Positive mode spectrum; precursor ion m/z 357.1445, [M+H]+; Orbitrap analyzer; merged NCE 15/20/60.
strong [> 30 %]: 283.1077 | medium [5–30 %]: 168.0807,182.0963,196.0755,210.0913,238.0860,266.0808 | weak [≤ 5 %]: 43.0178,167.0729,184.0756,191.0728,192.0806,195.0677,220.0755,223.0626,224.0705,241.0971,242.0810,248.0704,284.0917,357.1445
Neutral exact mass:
356.1372
Formulas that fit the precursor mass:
C19H20N2O5 (0.0 ppm), C19H26ClFOS (-1.3 ppm), C12H22F6N2OS (+4.3 ppm), C12H17FN8O4 (+4.3 ppm); 39 CHNOPSFCl formulas within 5 ppm
Molecular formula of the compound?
C19H20N2O5
Substructure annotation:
ester; lactam; ketone; benzene ring
Structure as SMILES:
CCOC(=O)C1=C(N)OC(C)=C(C(C)=O)C12C(=O)N(C)c1ccccc12
